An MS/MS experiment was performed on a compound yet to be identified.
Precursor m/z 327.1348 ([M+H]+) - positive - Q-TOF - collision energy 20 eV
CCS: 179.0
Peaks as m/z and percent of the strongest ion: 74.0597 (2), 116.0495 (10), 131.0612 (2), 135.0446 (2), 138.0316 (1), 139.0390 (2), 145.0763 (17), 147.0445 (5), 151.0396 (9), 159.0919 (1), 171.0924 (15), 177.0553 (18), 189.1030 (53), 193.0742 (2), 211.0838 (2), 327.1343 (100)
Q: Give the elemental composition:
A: C18H18N2O4
Q: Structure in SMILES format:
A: N#Cc1cccc(CNCC(O)COc2ccc3c(c2)OCO3)c1
